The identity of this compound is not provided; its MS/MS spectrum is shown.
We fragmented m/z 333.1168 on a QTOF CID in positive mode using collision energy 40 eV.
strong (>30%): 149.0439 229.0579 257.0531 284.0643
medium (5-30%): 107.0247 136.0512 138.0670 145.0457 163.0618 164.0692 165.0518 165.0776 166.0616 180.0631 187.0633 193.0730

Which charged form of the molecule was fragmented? [M+H]+. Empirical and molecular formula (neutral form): C16H14F2N4O2. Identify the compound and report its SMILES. Cc1noc2ncnc(N3CC(O)CC3c3cc(F)ccc3F)c12.
